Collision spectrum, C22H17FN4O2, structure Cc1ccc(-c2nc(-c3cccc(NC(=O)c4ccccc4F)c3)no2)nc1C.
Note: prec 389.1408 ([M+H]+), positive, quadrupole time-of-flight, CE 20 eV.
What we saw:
mass/charge	Rel. Int.
106.0656	0.55
124.0770	0.06
134.0606	0.67
152.0716	0.06
238.0782	0.29
249.1141	0.04
389.1414	1.00
